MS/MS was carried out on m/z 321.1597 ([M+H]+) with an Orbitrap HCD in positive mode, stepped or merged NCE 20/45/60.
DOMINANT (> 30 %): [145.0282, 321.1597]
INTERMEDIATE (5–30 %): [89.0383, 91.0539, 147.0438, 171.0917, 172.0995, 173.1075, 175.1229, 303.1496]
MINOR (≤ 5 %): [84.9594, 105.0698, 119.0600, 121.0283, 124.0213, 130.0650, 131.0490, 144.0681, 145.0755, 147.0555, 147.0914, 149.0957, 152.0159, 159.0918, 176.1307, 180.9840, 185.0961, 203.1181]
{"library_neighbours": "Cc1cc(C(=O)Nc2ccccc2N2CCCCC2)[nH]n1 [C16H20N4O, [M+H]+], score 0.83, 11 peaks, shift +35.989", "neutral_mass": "320.1525", "formula": "C20H20N2O2", "fragments": "175.1229 C11H15N2+, 171.0917 C11H11N2+, 145.0282 C9H5O2+", "groups": "amide, aniline nitrogen, benzene ring, piperidine, furan", "smiles": "O=C(Nc1ccccc1N1CCCCC1)c1cc2ccccc2o1"}
